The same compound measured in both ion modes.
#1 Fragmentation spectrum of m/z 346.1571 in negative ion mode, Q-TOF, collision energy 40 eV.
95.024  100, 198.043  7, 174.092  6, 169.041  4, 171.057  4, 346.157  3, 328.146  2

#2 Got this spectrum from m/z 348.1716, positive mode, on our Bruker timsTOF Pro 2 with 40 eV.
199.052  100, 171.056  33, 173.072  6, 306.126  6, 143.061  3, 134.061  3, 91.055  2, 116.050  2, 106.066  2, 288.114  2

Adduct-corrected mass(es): 347.1644 from 346.1571 as [M-H]-, 347.1643 from 348.1716 as [M+H]+.
Q: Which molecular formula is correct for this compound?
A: C21H21N3O2
Q: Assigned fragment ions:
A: from the [M+H]+ precursor, 306.126 C18H16N3O2+, 199.052 C11H7N2O2+, 173.072 C10H9N2O+, 171.056 C10H7N2O+, 143.061 C9H7N2+
Q: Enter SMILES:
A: C(C)(C)c1cccc(C)c1NC(=O)c1cccc(Oc2cnccn2)c1
